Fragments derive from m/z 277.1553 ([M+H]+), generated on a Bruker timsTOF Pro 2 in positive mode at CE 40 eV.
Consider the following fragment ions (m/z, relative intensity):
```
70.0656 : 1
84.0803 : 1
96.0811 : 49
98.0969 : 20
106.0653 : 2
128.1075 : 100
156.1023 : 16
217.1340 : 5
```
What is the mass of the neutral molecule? 276.1474. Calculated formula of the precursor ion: C15H21N2O3+. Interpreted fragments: 217.1340 C13H17N2O+, 156.1023 C8H14NO2+, 128.1075 C7H14NO+, 98.0969 C6H12N+, 96.0811 C6H10N+. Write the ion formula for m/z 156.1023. C8H14NO2+. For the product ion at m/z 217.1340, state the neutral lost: C2H4O2. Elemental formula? C15H20N2O3. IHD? 7. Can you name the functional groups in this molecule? ester, amide, methoxy, tertiary amine, benzene ring, piperidine. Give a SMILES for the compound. COC(=O)C1CCCCN1CC(=O)Nc1ccccc1.
